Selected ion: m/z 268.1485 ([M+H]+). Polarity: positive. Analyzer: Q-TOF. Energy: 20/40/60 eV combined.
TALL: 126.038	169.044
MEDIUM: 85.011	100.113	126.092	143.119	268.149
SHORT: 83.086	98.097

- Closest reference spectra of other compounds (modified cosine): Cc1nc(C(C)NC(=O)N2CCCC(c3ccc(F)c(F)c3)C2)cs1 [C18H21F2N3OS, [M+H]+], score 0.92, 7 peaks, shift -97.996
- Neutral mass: 267.1405
- Candidate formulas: C13H21N3OS (+2.6 ppm), C10H19F2N3O3 (+6.6 ppm), C15H22ClNO (+8.4 ppm); 13 CHNOPSFCl formulas within 10 ppm
- Chemical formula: C13H21N3OS
- Label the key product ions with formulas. 169.044 C7H9N2OS+, 126.038 C6H8NS+, 100.113 C6H14N+
- Substructures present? urea; thiazole
- Suggested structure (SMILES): Cc1nc(C(C)NC(=O)N2CCCCCC2)cs1
